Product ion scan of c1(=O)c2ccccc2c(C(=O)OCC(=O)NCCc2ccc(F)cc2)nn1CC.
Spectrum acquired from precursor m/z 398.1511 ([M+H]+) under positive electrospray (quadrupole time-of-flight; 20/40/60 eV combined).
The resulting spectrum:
moz = [201.0660, 130.0293, 398.1512, 145.0398, 173.0349, 219.0777, 173.0722, 102.0344]
relInt = [999, 788, 463, 277, 216, 173, 162, 145]
